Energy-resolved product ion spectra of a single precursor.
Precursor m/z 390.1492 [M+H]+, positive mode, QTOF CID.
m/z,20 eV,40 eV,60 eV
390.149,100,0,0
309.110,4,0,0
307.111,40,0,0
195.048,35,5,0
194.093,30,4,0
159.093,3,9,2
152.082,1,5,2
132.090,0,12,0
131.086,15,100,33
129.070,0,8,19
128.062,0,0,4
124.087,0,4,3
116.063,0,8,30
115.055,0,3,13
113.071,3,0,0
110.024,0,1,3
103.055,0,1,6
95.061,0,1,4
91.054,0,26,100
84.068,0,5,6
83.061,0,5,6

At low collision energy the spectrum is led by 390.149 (C19H24N3O4S+); at high energy, 91.054 (C7H7+) takes over.
{"fragments": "307.111 C15H19N2O3S+, 195.048 C10H11O2S+, 194.093 C9H12N3O2+, 131.086 C10H11+, 129.070 C10H9+, 116.063 C9H8+, 115.055 C9H7+, 91.054 C7H7+", "formula": "C19H23N3O4S", "smiles": "Cc1cc(C(=O)N2CCN(S(=O)(=O)c3ccc4c(c3)CCCC4)CC2)no1"}
